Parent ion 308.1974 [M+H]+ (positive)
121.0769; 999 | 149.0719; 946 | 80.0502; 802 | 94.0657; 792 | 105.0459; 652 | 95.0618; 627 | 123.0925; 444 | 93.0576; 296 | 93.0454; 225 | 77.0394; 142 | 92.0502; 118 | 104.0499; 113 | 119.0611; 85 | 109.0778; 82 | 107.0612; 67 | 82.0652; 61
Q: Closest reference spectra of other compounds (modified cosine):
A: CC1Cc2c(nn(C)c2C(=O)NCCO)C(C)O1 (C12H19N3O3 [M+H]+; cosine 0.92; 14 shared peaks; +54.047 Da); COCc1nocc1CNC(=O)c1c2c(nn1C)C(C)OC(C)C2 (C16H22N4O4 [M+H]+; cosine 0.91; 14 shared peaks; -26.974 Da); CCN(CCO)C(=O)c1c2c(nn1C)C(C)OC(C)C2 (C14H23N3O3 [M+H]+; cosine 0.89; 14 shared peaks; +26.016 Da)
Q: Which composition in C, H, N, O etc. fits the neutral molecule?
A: C16H25N3O3
Q: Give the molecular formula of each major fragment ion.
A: 149.0719 C8H9N2O+, 121.0769 C7H9N2+, 80.0502 C5H6N+
Q: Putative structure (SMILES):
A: CCOC1CC(NC(=O)c2c3c(nn2C)C(C)OC(C)C3)C1
Q: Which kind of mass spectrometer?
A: Bruker timsTOF Pro 2
Q: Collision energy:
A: 60 eV
Q: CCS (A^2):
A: 177.3
